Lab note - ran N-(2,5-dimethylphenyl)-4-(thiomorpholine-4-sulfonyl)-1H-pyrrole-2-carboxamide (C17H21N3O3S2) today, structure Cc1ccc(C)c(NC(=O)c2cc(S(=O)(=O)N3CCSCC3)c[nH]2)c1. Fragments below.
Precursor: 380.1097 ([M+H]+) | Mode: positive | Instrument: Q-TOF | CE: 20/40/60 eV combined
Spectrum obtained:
[102.038 (I=9) C4H8NS+; 104.054 (I=17) C4H10NS+; 106.066 (I=16) C7H8N+; 107.073 (I=12) C7H9N+; 120.081 (I=9) C8H10N+; 121.089 (I=100) C8H11N+; 166.000 (I=35) C4H8NO2S2+; 169.079 (I=3); 197.108 (I=4) C13H13N2+; 198.079 (I=6) C12H10N2O+; 213.103 (I=30) C13H13N2O+; 233.042 (I=6); 259.021 (I=8); 277.065 (I=60) C13H13N2O3S+; 380.111 (I=25) C17H22N3O3S2+]
CCS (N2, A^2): 199.3
